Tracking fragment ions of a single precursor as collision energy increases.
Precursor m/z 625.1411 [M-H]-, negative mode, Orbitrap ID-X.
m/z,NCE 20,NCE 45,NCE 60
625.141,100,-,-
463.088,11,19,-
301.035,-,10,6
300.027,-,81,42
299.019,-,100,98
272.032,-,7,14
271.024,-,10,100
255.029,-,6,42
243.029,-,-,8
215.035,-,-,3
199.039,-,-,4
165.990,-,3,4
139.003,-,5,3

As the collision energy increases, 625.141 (C27H29O17-) gives way to 271.024 (C14H7O6-) as the dominant ion.
fragments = 463.088 C21H19O12-; 301.035 C15H9O7-; 300.027 C15H8O7-; 299.019 C15H7O7-; 272.032 C14H8O6-; 271.024 C14H7O6-; 255.029 C14H7O5-
formula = C27H30O17
class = Phenylpropanoids and polyketides > Flavonoids
name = Linocinamarin
smiles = O=c1c(OC2OC(CO)C(O)C(O)C2O)c(-c2ccc(O)cc2)oc2c(OC3OC(CO)C(O)C(O)C3O)c(O)cc(O)c12
